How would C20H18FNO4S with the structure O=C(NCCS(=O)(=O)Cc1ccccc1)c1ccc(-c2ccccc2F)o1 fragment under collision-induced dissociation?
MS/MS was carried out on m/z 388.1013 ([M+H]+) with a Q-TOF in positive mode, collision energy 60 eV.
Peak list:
189.0351 15
133.0453 100
91.0546 64
CCS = 191.2
